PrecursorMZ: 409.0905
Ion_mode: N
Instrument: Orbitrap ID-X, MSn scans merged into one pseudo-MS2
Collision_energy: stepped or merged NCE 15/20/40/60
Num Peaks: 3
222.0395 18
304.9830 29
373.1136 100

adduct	[M+Cl]-
formula	C18H19FN4O2S
smiles	CCc1nn(C)cc1NC(=O)Cn1c(-c2ccc(F)cc2)c(C)sc1=O
